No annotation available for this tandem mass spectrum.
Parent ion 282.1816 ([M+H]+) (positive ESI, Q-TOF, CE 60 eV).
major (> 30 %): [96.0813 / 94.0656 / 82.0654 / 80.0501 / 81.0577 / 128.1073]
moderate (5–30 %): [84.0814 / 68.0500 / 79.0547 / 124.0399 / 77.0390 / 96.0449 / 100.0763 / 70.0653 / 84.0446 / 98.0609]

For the [M+H]+ case the neutral comes to 282.1816 - 1.0073 = 281.1743 Da.
Mass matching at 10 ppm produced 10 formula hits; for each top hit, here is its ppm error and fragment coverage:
C14H23N3O3 +1.4 ppm, 100%
C8H24N7O2P +5.0 ppm, 64%
C12H20FN7 -7.5 ppm, 91%
C14H23F4N -8.3 ppm, 51%
m/z 124.0399 fits C14H23N3O3 (as C6H6NO2+) and rules out C12H20FN7.
With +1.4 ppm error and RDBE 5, C14H23N3O3 fits the fragments better than the alternatives.
Candidate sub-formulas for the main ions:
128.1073 C7H14NO+, loss of C7H10N2O2
96.0813 C6H10N+, loss of C8H14N2O3
94.0656 C6H8N+, loss of C8H16N2O3
84.0814 C5H10N+, loss of C9H14N2O3
82.0654 C5H8N+, loss of C9H16N2O3
81.0577 C5H7N+, loss of C9H17N2O3
80.0501 C5H6N+, loss of C9H18N2O3
Matched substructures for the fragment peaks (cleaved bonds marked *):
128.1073 *CC1CC(OC)CN1C
96.0813 *CC1CC(*)CN1C
94.0656 *CC1CC(*)CN1C
84.0814 *C1CC(*)N(C)C1
The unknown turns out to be N-{[(2S,4S)-4-methoxy-1-methylpyrrolidin-2-yl]methyl}-N-methyl-2-(5-methyl-1,2-oxazol-3-yl)acetamide; its formula is C14H23N3O3 and its SMILES is COC1CC(CN(C)C(=O)Cc2cc(C)on2)N(C)C1.
